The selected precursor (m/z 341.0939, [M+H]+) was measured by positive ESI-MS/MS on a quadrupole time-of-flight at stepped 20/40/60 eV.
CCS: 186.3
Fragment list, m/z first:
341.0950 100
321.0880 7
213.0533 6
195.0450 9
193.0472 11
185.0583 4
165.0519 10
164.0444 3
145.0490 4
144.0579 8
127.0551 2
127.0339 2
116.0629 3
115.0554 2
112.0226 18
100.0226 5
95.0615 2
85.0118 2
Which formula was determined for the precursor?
C16H16F3N2OS+
What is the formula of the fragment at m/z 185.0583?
C10H8F3+
Neutral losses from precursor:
FH (hydrogen fluoride) to 321.0880
Deduce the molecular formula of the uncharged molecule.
C16H15F3N2OS
What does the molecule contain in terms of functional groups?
amide; benzene ring; thiazole; trifluoromethyl
Report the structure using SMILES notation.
Cc1ncsc1CNC(=O)C1CC1c1cccc(C(F)(F)F)c1
